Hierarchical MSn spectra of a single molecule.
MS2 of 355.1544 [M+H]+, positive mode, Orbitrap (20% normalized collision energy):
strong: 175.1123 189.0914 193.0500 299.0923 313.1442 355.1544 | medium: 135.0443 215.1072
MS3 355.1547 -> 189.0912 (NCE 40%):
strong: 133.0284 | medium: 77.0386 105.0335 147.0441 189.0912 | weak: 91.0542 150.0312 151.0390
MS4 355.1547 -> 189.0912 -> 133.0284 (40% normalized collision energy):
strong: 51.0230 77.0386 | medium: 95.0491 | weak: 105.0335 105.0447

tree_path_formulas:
C21H23O5+ -(C9H10O3)-> C12H13O2+ -(C4H8)-> C8H5O2+
Question: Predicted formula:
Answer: C21H22O5
Question: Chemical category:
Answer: Phenylpropanoids and polyketides > Linear 1,3-diarylpropanoids > Chalcones and dihydrochalcones
Question: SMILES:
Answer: c1(O)ccc(C(=O)C=Cc2ccc(O)c(O)c2OC)cc1CC=C(C)C
Question: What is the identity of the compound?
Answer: Licochalcone D
